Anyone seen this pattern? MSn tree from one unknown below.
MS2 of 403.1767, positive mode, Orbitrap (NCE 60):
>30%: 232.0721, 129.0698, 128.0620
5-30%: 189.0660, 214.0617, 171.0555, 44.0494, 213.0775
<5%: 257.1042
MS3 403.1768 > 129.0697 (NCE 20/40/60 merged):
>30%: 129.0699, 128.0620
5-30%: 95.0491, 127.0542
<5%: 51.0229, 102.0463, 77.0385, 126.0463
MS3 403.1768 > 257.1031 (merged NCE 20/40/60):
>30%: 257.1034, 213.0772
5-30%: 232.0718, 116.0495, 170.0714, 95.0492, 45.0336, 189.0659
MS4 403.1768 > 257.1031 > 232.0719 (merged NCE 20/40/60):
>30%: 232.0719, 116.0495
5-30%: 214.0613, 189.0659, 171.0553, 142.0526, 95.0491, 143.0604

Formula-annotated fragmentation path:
C23H23N4O3+ -(C13H14N4O3)-> C10H9+
C23H23N4O3+ -(C10H10O)-> C13H13N4O2+
{"adduct": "[M+H]+", "formula": "C23H22N4O3", "smiles": "NC(=O)c1cc(C(=O)N2CCOC3(CCc4ccccc43)C2)nn1-c1ccccc1"}
